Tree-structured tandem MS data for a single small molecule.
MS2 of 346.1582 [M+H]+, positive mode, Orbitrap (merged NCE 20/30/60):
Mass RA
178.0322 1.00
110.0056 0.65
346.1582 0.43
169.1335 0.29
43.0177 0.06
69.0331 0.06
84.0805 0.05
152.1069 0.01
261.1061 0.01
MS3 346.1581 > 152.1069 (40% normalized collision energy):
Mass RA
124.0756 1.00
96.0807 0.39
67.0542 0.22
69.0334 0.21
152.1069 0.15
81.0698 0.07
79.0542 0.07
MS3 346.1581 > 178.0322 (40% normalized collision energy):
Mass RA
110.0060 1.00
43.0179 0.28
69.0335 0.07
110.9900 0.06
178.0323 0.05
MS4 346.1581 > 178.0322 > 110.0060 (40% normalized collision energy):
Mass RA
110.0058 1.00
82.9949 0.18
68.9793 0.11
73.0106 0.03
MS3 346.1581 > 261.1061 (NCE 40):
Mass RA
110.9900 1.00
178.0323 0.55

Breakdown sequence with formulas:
C18H24N3O2S+ -(C9H10N2OS)-> C9H14NO+
C18H24N3O2S+ -(C9H16N2O)-> C9H8NOS+
C18H24N3O2S+ -(C4H7NO)-> C14H17N2OS+
formula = C18H23N3O2S
smiles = Cc1oc(-c2ccsc2)nc1CN1CCC(N2CCCC2=O)CC1
